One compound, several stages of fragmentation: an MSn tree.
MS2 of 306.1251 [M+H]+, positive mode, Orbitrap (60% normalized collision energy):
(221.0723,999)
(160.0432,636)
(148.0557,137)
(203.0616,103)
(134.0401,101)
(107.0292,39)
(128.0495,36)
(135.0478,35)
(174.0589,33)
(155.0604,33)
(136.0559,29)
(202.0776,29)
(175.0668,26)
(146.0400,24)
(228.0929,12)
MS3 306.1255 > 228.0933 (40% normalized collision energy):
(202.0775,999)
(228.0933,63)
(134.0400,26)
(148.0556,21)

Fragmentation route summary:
C15H17FN3O3+ -(C2H6O3)-> C13H11FN3+
1. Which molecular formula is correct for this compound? C15H16FN3O3
2. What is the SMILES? COC(=O)C(C)NC(=O)c1cc(C)n(-c2cccc(F)c2)n1
